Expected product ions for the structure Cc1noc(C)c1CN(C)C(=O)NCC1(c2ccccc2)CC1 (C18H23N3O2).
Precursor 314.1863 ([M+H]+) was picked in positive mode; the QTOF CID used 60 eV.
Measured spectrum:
| m/z | rel. int. | ion |
|---|---|---|
| 68.0500 | 10 | C4H6N+ |
| 91.0548 | 100 | C7H7+ |
| 99.0560 | 17 | C4H7N2O+ |
| 103.0548 | 29 | C8H7+ |
| 110.0605 | 11 | C6H8NO+ |
| 116.0623 | 16 | C9H8+ |
| 118.0654 | 10 | C8H8N+ |
| 129.0699 | 10 | C10H9+ |
